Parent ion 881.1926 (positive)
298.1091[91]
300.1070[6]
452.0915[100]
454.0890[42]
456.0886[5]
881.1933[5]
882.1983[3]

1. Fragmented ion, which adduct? [2M+Na]+
2. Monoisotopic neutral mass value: 429.1013
3. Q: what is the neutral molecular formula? C19H24ClNO6S
4. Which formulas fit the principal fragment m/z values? 298.1091 C12H21NNaO4S+
5. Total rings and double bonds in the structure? 8
6. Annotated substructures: ester; amide; sulfone; phenol; benzene ring; aryl chloride
7. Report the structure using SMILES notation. C1CS(=O)(=O)CC1N(C(=O)COC(=O)c1cc(Cl)ccc1O)C1CCCCC1
8. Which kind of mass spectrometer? Bruker timsTOF Pro 2
9. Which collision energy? 20/40/60 eV combined
10. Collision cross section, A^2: 277.2
